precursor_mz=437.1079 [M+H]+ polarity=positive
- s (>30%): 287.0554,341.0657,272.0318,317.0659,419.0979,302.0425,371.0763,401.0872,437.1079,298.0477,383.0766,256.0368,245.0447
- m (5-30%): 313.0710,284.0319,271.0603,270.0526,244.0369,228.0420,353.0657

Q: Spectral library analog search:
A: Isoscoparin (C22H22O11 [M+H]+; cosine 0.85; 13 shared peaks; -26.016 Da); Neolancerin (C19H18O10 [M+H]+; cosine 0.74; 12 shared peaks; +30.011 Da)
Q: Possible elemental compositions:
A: C20H20O11 (+0.1 ppm), C24H18ClF5 (-2.5 ppm), C16H18FN8O2PS (+2.6 ppm), C20H22FN2O4PS (-3.6 ppm), C15H21ClF4N2O6 (-4.1 ppm); 148 CHNOPSFCl formulas within 5 ppm
Q: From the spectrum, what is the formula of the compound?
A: C20H20O11
Q: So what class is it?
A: Organoheterocyclic compounds > Benzopyrans > 1-benzopyrans
Q: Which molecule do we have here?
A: Irisxanthone
Q: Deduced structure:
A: COc1c(O)ccc2c(=O)c3c(O)c(C4OC(CO)C(O)C(O)C4O)c(O)cc3oc12
Q: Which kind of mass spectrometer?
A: Orbitrap ID-X, MSn scans merged into one pseudo-MS2
Q: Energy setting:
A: stepped or merged NCE 15/20/30/40/60
